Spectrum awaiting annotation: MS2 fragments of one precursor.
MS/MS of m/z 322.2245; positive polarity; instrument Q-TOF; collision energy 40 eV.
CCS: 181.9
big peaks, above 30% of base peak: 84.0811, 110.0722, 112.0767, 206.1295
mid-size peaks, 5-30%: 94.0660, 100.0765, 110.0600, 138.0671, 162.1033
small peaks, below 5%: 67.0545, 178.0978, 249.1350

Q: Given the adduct [M+H]+, what is the neutral mass? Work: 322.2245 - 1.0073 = 321.2172 Da.
At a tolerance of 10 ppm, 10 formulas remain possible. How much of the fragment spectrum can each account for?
C13H28FN5O3 -1.2 ppm, 95%
C16H27N5O2 +2.3 ppm, 100%
C14H32N3O3P -2.8 ppm, 75%
C13H31N5O2S -8.2 ppm, 56%
Selected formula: C16H27N5O2 (error +2.3 ppm, RDBE 6).
Assign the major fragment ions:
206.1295 C11H16N3O+, loss of C5H12N2O
162.1033 C9H12N3+, loss of C7H16N2O2
138.0671 C6H8N3O+, loss of C10H20N2O
112.0767 C6H10NO+, loss of C10H18N4O
110.0722 C5H8N3+, loss of C11H20N2O2
110.0600 C6H8NO+, loss of C10H20N4O
100.0765 C5H10NO+, loss of C11H18N4O
94.0660 C6H8N+, loss of C10H20N4O2
84.0811 C5H10N+, loss of C11H18N4O2; tetrahydropyridinium (piperidine type)
Substructure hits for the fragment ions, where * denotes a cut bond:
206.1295 *CCC(CC*)C(=O)Nc1cnn(CC)c1
138.0671 *C(=O)Nc1cnn(CC)c1
110.0722 *Nc1cnn(CC)c1
100.0765 *C(=O)N(C)C(C)C
Final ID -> C(C)(C)N(C)C(=O)N1CCC(C(=O)Nc2cnn(CC)c2)CC1 | C16H27N5O2
